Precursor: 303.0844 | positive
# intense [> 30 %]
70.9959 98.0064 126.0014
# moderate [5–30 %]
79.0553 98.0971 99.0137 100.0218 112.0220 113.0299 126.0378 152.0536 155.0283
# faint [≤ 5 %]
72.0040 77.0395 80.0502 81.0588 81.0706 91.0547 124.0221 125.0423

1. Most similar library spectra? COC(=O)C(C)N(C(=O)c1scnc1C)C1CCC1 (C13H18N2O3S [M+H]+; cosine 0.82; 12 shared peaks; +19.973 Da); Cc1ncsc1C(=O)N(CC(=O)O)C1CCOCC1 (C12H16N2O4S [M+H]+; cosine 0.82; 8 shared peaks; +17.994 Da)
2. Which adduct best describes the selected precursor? [M+H]+
3. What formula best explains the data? C12H18N2O3S2
4. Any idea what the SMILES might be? Cc1ncsc1C(=O)N1CCCCC(S(C)(=O)=O)C1
5. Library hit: 3-methanesulfonyl-1-(4-methyl-1,3-thiazole-5-carbonyl)azepane
6. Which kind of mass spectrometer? Bruker timsTOF Pro 2
7. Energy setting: 60 eV
8. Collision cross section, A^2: 161.1
